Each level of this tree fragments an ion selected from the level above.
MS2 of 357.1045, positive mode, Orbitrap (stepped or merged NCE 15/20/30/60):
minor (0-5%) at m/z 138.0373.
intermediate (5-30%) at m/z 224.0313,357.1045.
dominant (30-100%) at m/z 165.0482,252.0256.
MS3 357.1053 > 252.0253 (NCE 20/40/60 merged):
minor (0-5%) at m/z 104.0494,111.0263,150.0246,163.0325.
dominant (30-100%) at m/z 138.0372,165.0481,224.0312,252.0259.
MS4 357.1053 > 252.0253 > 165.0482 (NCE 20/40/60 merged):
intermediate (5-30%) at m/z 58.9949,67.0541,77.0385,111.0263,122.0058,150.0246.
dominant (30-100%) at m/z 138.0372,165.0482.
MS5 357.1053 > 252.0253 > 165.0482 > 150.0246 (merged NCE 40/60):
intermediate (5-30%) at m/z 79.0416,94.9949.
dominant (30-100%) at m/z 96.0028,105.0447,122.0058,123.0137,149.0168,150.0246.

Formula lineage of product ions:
C14H21N4O3S2+ -(C4H11NO2)-> C10H10N3OS2+ -(C2HNOS)-> C8H9N2S+ -(CH3)-> C7H6N2S+
ADDUCT	[M+H]+
FORMULA	C14H20N4O3S2
SMILES	S(CC(=O)NCCOCCO)c1nc(N)c2c(C)c(C)sc2n1
